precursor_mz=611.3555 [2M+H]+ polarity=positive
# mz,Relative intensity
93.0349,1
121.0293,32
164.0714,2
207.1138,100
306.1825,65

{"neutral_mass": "305.1739", "formula": "C16H23N3O3", "rdbe": "7", "groups": "amide, phenol, urea, benzene ring, piperazine", "smiles": "CCC(C)NC(=O)N1CCN(C(=O)c2cccc(O)c2)CC1", "instrument": "Bruker timsTOF Pro 2", "collision_energy": "20/40/60 eV combined", "ccs": "232.4"}
